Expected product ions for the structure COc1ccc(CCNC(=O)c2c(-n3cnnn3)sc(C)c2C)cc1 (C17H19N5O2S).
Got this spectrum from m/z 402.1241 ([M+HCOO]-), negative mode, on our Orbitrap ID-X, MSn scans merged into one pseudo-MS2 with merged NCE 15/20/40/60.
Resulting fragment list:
large [> 30 %] at m/z 194.0390; 328.1119.
medium [5–30 %] at m/z 41.0143; 44.9977; 152.0173 [C7H6NOS-].
small [≤ 5 %] at m/z 42.0093; 124.0226 [C6H6NS-]; 151.0334.
